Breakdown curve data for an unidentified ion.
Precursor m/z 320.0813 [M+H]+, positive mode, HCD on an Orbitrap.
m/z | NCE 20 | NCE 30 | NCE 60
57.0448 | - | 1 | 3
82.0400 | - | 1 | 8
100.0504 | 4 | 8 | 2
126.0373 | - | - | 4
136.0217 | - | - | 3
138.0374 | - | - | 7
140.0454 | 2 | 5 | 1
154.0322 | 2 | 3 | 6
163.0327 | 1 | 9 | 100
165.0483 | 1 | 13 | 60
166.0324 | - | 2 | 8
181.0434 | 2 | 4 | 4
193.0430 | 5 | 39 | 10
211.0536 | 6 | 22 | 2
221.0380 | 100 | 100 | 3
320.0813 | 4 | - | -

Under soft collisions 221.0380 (C10H9N2O2S+) leads; under hard collisions 163.0327 (C8H7N2S+) leads.
Composition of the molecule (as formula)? C13H13N5O3S. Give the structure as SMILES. Cc1noc(NC(=O)Cn2cnc3sc(C)c(C)c3c2=O)n1.
